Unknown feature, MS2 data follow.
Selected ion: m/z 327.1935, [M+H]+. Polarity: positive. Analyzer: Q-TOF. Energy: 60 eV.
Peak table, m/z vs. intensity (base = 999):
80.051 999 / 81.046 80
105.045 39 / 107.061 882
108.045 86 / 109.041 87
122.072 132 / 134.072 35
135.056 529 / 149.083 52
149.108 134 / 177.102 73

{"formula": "C17H22N6O", "smiles": "c1nc(N)nc2c1CN(C(=O)c1cnn(CCC)c1C1CC1)CC2"}
